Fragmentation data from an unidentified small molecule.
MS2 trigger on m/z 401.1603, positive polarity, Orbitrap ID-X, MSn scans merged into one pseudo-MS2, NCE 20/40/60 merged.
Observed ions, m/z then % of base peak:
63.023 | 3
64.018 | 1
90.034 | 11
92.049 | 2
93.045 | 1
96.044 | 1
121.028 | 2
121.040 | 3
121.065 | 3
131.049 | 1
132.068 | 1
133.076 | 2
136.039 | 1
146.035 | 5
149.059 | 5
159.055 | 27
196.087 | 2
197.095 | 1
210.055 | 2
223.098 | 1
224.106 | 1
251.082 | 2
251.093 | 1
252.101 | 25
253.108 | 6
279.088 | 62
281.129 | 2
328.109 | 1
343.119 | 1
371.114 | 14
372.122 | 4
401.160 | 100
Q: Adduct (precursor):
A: [M+H]+
Q: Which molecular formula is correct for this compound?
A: C23H20N4O3
Q: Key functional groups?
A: amide; benzene ring; pyridine; pyrimidine
Q: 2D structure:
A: c1(=O)c2cccnc2nc(C)n1-c1ccc(NC(=O)c2ccccc2OCC)cc1
